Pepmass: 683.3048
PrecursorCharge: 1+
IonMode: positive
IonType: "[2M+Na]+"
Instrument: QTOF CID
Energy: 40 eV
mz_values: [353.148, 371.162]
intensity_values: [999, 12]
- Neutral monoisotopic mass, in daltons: 330.1580
- Best-fit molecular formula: C18H22N2O4
- Which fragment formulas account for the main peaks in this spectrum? 353.148 C18H22N2NaO4+
